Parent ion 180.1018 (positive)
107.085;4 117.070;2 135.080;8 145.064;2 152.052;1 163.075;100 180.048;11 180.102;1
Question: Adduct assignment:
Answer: [M+H]+
Question: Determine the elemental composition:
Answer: C10H13NO2
Question: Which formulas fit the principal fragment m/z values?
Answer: 163.075 C10H11O2+, 135.080 C9H11O+, 107.085 C8H11+
Question: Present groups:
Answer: carboxylic acid; primary amine; benzene ring
Question: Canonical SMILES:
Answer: Cc1cc(C)cc(C(N)C(=O)O)c1
Question: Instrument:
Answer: Orbitrap ID-X
Question: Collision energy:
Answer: NCE 15%
